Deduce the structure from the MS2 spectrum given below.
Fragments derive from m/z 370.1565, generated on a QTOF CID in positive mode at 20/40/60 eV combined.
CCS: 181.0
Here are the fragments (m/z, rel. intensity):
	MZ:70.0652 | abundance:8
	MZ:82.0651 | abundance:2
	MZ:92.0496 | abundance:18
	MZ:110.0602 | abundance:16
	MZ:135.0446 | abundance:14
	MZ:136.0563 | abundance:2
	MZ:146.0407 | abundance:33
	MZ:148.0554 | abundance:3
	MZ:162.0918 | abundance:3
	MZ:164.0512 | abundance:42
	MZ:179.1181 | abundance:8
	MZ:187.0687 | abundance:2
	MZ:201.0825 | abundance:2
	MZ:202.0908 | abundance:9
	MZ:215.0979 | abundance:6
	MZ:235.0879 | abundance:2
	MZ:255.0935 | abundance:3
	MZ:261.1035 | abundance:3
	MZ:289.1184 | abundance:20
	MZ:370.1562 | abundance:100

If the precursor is [M+H]+, then M = 370.1565 - 1.0073 = 369.1492 Da.
10 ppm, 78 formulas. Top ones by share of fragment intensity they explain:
C13H20FN9OS -0.9 ppm, 100%
C20H20FN3O3 +1.0 ppm, 100%
C17H21F2N3O4 -2.1 ppm, 100%
Product-ion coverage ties C20H20FN3O3 with C17H21F2N3O4; formula assigned as C20H20FN3O3 (+1.0 ppm, RDBE 12).
Assign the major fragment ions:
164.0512 C9H7FNO+, loss of C11H14N2O2
146.0407 C9H5FN+, loss of C11H16N2O3
135.0446 C8H7O2+, loss of C12H14FN3O
110.0602 C6H8NO+, loss of C14H13FN2O2
92.0496 C6H6N+, loss of C14H15FN2O3
Here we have 7-fluoro-4-{3-[(pyridin-2-yl)methoxy]pyrrolidine-1-carbonyl}-1,2,3,4-tetrahydroquinolin-2-one, C20H20FN3O3, whose SMILES is O=C1CC(C(=O)N2CCC(OCc3ccccn3)C2)c2ccc(F)cc2N1.
